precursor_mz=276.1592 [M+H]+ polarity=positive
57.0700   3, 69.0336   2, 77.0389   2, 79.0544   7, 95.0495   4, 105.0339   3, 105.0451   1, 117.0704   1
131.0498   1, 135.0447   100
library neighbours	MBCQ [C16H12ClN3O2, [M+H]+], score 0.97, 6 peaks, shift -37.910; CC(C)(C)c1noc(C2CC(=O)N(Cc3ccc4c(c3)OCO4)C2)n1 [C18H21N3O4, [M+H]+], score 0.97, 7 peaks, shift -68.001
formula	C16H21NO3
fragments	135.0447 C8H7O2+; 95.0495 C6H7O+; 79.0544 C6H7+
diagnostic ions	135.0447 = methylenedioxybenzyl or methoxybenzoyl, 57.0700 = butyl cation
class	Organoheterocyclic compounds / Benzodioxoles
name	4,5-Dihydropiperlonguminine
smiles	CC(C)CNC(=O)C=CCCc1ccc2c(c1)OCO2
main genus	Piper
instrument	Orbitrap ID-X
collision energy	NCE 60
